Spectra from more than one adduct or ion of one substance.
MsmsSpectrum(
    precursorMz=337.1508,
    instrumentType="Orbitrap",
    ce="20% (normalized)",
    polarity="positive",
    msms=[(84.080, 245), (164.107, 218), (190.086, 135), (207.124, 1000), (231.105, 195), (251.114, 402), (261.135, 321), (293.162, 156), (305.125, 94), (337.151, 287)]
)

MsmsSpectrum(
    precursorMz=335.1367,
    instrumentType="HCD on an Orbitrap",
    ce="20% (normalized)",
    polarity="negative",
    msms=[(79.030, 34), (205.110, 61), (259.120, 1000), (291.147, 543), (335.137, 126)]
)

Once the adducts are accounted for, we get 336.1435 from 337.1508 as [M+H]+, 336.1440 from 335.1367 as [M-H]-.
Q: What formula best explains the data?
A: C15H20N4O5
Q: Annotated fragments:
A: from the [M-H]- precursor, 291.147 C14H19N4O3-, 259.120 C13H15N4O2-, 205.110 C10H13N4O-, 79.030 C4H3N2-
Q: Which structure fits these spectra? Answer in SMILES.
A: COCCC(=O)N1CCC(NC(=O)c2cnc(C(=O)O)cn2)CC1
